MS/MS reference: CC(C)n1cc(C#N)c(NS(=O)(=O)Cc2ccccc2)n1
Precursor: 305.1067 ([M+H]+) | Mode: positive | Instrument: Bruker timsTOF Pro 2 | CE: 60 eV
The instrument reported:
strong (>30%): 91.0546
medium (5-30%): 94.0404 121.0516
CCS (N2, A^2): 165.1
